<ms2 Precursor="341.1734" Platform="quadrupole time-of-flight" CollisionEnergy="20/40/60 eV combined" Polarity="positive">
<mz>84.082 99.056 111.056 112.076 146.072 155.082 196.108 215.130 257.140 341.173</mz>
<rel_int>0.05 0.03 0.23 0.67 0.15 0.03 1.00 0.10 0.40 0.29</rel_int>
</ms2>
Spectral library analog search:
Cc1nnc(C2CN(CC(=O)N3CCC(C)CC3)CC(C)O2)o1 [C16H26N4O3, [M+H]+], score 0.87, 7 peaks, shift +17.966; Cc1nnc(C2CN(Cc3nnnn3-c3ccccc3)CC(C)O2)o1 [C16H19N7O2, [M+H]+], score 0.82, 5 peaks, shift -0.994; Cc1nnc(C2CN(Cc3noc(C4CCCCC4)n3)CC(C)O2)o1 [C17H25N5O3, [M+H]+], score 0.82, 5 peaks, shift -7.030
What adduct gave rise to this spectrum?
[M+H]+
What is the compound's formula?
C17H20N6O2
PRECURSOR_FORMULA:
C17H21N6O2+
Any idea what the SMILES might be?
Cc1nnc(C2CN(Cc3nncn3-c3ccccc3)CC(C)O2)o1
Assigned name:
(2R,6R)-2-methyl-6-(5-methyl-1,3,4-oxadiazol-2-yl)-4-[(4-phenyl-4H-1,2,4-triazol-3-yl)methyl]morpholine
